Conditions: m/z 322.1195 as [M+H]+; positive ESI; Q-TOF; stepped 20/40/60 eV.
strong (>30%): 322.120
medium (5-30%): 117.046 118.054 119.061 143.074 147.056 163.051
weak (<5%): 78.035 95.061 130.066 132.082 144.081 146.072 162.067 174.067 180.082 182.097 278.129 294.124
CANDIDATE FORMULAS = C18H15N3O3 (+2.7 ppm), C9H21ClFN3O6 (+6.0 ppm), C23H15NO (-9.8 ppm); 51 CHNOPSFCl formulas within 10 ppm
FORMULA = C18H15N3O3
GROUPS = carboxylic acid, amide, benzene ring, pyridine, imidazole
SMILES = O=C(O)C1Cc2ccccc2CN1C(=O)c1ccc2nccn2c1
NAME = 2-{imidazo[1,2-a]pyridine-6-carbonyl}-1,2,3,4-tetrahydroisoquinoline-3-carboxylic acid
